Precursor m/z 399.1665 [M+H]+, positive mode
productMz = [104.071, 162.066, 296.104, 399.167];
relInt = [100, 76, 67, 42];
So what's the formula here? C20H22N4O5
Major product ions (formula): 296.104 C16H14N3O3+, 162.066 C8H8N3O+, 104.071 C4H10NO2+
Functional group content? ester, amide, guanidine, benzene ring
What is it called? Camostat Mesilate
Give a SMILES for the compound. CN(C)C(=O)COC(=O)Cc1ccc(OC(=O)c2ccc(N=C(N)N)cc2)cc1
Instrument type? Orbitrap ID-X
Collision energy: 20% (normalized)
